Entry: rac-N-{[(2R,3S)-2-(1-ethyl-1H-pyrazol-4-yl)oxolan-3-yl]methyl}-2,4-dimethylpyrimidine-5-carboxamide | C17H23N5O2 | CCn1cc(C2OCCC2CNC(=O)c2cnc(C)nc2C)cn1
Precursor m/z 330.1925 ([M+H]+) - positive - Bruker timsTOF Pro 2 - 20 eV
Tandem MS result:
    83.0495 [0.236]
    135.0538 [0.115]
    151.0839 [0.111]
    161.1078 [0.094]
    167.1137 [0.099]
    167.1179 [0.303]
    179.1190 [1.000]
    330.1895 [0.080]
Ion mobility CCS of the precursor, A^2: 179.3
